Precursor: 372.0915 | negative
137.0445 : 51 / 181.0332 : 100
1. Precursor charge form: [M-H]-
2. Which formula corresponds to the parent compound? C19H19NO5S
3. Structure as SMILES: CC(OC(=O)c1cc2c(s1)CCCC2)C(=O)Nc1ccc2c(c1)OCO2
4. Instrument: Bruker timsTOF Pro 2
5. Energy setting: 20 eV
6. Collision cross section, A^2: 199.2
